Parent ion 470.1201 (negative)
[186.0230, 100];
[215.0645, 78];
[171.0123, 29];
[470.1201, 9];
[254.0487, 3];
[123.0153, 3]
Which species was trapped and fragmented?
[M-H]-
Give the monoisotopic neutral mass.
471.1286
Formula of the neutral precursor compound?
C23H25N3O4S2
Looking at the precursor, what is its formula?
C23H24N3O4S2-
2D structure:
c1cc(Sc2ccc(N)cc2)ccc1NC(=O)CCCNS(=O)(=O)c1ccc(OC)cc1
What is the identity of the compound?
BI-6C9
MS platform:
Orbitrap ID-X
Which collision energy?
30% (normalized)
